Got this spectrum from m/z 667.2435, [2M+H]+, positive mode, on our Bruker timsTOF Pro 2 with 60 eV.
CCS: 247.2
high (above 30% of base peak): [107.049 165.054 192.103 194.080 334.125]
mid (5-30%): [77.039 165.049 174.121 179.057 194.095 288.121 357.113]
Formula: C18H17F2NO3
Precursor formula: C36H35F4N2O6+
Can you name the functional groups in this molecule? amide; alcohol; benzene ring; pyrrolidine; aryl fluoride
Identify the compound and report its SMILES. O=C(COc1ccccc1)N1CC(O)CC1c1ccc(F)c(F)c1
Proposed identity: 1-[2-(3,4-difluorophenyl)-4-hydroxypyrrolidin-1-yl]-2-phenoxyethan-1-one
